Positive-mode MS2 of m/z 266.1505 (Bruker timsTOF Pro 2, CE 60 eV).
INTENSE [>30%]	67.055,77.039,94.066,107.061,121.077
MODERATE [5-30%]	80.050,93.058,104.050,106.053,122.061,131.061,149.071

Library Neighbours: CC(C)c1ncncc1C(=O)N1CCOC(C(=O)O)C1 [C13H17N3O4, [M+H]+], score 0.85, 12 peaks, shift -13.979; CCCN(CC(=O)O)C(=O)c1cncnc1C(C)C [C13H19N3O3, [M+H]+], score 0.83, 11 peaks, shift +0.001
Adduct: [M+H]+
Formula: C13H19N3O3
Precursor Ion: C13H20N3O3+
Fragments: 131.061 C8H7N2+, 121.077 C7H9N2+, 107.061 C6H7N2+, 80.050 C5H6N+, 67.055 C5H7+
Groups: carboxylic acid; amide; pyrimidine
Smiles: CC(C)c1ncncc1C(=O)NCC(C)(C)C(=O)O
